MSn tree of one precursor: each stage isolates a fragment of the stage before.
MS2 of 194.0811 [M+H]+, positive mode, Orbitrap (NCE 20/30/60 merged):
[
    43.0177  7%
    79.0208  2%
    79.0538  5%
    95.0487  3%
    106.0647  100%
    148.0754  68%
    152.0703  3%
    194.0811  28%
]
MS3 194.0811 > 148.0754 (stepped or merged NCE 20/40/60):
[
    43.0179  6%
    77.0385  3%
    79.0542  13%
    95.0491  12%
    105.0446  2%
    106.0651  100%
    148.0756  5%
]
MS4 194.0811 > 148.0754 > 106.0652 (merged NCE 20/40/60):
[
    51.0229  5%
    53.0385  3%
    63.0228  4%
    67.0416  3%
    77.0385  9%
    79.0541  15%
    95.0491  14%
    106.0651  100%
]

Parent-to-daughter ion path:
C10H12NO3+ -(CH2O2)-> C9H10NO+ -(C2H2O)-> C7H8N+
Q: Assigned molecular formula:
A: C10H11NO3
Q: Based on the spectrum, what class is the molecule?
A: Benzene and substituted derivatives
Q: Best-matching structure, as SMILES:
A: C(C(=O)O)c1ccc(NC(C)=O)cc1
Q: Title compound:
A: actarit
